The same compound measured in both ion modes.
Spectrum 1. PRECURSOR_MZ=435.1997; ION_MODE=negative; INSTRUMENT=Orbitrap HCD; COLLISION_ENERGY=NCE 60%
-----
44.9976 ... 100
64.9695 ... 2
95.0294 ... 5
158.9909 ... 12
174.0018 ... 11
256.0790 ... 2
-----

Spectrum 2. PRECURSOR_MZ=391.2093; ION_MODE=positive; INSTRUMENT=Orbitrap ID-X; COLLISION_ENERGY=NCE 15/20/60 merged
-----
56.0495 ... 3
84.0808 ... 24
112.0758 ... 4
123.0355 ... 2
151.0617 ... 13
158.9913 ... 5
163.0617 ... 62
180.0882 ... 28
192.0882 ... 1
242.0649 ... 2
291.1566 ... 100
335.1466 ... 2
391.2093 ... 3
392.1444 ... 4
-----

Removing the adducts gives 390.2015 from 435.1997 as [M+HCOO]-, 390.2020 from 391.2093 as [M+H]+.
FORMULA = C18H26N6O4
FRAGMENTS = from the [M+H]+ precursor, 291.1566 C13H19N6O2+; 180.0882 C7H10N5O+; 163.0617 C7H7N4O+; 151.0617 C6H7N4O+; 84.0808 C5H10N+
SMILES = COc1ccc2nnc(CNC(=O)C3CCCN(C(=O)OC(C)(C)C)C3)n2n1
